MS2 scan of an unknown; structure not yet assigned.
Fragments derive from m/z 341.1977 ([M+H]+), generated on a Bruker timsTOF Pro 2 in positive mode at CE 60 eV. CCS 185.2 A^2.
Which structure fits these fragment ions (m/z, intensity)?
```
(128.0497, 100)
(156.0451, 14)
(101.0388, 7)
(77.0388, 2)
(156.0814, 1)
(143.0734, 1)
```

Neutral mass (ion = [M+H]+): 341.1977 - 1.0073 = 340.1904 Da.
Entry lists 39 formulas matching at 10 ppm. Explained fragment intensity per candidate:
C12H24N10S -0.6 ppm, 100%
C19H24N4O2 +1.5 ppm, 100%
C17H23F3N4 +8.6 ppm, 89%
C15H20N10 +9.4 ppm, 89%
No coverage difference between C19H24N4O2 and C12H24N10S was observed; formula = C19H24N4O2 (+1.5 ppm, RDBE 10).
What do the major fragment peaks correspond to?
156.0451 C10H6NO+, loss of C9H19N3O
128.0497 C9H6N+, loss of C10H19N3O2
Substructures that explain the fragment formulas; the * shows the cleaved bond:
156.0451 *C(=O)c1cncc2ccccc12
128.0497 *c1cncc2ccccc12
So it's CC(C)NC(=O)CN1CCN(C(=O)c2cncc3ccccc23)CC1, which fits C19H24N4O2.
